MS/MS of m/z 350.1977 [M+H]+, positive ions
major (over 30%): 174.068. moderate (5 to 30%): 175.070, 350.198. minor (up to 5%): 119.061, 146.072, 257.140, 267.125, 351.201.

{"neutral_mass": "349.1903", "formula": "C20H23N5O", "fragments": "174.068 C9H8N3O+; 146.072 C8H8N3+", "smiles": "Cc1cc(C)n2ncc(C(=O)N3CCCC(Nc4ccccc4)C3)c2n1", "instrument": "Bruker timsTOF Pro 2", "collision_energy": "stepped 20/40/60 eV", "ccs": "178.6"}
